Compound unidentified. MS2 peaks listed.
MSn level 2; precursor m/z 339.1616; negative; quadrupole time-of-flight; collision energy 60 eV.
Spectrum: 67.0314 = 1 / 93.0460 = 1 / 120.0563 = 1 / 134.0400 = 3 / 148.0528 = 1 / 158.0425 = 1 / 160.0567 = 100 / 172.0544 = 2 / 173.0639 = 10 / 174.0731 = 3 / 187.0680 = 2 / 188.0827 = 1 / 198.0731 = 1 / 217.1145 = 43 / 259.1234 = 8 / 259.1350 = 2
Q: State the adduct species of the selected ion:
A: [M-H]-
Q: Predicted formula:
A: C19H21FN4O
Q: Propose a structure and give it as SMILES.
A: O=C(CCc1c[nH]cn1)N1CCC(c2c[nH]c3cc(F)ccc23)CC1
